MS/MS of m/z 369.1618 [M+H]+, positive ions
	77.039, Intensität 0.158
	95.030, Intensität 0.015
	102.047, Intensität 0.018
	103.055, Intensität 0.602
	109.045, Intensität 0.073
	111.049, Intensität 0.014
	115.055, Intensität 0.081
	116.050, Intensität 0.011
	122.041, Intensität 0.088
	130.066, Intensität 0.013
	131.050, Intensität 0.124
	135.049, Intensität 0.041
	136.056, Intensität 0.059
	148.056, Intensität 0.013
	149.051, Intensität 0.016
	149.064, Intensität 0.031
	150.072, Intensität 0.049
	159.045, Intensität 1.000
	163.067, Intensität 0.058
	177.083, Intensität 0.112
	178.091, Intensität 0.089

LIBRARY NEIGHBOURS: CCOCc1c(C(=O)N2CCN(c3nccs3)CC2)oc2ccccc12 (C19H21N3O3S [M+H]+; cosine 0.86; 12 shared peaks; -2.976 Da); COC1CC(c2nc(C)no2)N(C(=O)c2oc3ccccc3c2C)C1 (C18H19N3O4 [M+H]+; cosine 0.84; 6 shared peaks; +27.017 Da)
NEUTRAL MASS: 368.1536
FORMULA: C21H21FN2O3
SMILES: COCc1c(C(=O)N2CCN(c3ccccc3F)CC2)oc2ccccc12
NAME: 1-(2-fluorophenyl)-4-[3-(methoxymethyl)-1-benzofuran-2-carbonyl]piperazine
INSTRUMENT: Bruker timsTOF Pro 2
COLLISION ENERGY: 60 eV
CCS: 188.3
